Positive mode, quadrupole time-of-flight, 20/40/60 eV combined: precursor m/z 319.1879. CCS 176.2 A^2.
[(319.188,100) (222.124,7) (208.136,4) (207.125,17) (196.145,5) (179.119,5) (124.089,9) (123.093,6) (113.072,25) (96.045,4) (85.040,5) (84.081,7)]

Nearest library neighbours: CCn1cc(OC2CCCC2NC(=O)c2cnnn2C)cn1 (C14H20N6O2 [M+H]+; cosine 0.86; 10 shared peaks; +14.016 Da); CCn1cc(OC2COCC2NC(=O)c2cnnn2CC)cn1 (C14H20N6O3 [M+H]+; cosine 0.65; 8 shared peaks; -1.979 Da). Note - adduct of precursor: [M+H]+. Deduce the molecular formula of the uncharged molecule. C15H22N6O2. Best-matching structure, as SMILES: CCn1cc(OC2CCCC2NC(=O)c2cnnn2CC)cn1.
